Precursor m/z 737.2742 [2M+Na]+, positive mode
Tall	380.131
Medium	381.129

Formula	C15H18F3N5O2
Instrument	Bruker timsTOF Pro 2
Collision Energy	20 eV
Ccs	242.6
